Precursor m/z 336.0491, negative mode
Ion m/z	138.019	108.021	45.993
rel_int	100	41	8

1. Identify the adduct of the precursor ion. [M+Cl]-
2. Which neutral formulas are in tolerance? C14H12FN5S (-0.2 ppm), C12H15NO8 (-0.2 ppm), C10H17F2NO5S (+0.5 ppm), C11H19ClF2NO2P (-4.3 ppm), C16H13ClFN3 (+5.0 ppm); 22 CHNOPSFCl formulas within 5 ppm
3. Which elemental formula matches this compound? C12H15NO8
4. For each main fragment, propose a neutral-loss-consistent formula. 138.019 C6H4NO3-; 45.993 NO2-
5. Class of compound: Carbohydrates and carbohydrate conjugates
6. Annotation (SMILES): O=[N+]([O-])c1ccccc1OC1OC(CO)C(O)C(O)C1O
7. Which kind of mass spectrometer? Orbitrap ID-X
8. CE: NCE 60
